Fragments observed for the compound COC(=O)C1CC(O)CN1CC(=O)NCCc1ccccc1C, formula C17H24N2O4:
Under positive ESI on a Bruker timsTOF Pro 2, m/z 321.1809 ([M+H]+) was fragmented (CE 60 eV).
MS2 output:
m_z = { 158.082, 130.087, 119.086, 117.071, 100.077, 91.055, 82.065, 80.050 };
int = { 13.2, 100.0, 70.4, 26.9, 56.4, 41.3, 40.3, 51.2 };
ann = ["C7H12NO3+", "C6H12NO2+", "C9H11+", "C9H9+", "C5H10NO+", "C7H7+", "C5H8N+", "C5H6N+"]
CCS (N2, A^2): 174.1
